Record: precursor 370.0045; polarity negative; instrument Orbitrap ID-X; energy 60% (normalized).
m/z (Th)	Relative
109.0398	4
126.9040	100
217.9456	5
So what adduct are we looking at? [M-H]-. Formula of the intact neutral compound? C13H14IN3O2. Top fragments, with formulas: 217.9456 C6H5IN-; 126.9040 I-; 109.0398 C5H5N2O-. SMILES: CC1=NNC(=O)C(CC(=O)Nc2ccc(I)cc2)C1.
